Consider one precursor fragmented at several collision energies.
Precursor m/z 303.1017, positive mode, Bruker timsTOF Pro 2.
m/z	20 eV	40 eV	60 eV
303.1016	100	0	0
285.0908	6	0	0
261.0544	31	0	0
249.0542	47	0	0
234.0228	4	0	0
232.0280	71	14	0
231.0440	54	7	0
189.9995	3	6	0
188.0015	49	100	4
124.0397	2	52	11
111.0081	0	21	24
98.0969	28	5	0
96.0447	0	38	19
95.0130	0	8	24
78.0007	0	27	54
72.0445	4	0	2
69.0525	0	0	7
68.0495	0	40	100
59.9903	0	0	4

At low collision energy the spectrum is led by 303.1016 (C12H19N2O5S+); at high energy, 68.0495 (C4H6N+) takes over.
{"adduct": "[M+H]+", "fragments": "261.0544 C9H13N2O5S+; 249.0542 C8H13N2O5S+; 232.0280 C8H10NO5S+; 231.0440 C8H11N2O4S+; 188.0015 C6H6NO4S+; 124.0397 C6H6NO2+; 98.0969 C6H12N+; 96.0447 C5H6NO+", "formula": "C12H18N2O5S", "smiles": "CCC1CN(C(=O)c2ccc(S(=O)(=O)NC)o2)CCO1"}
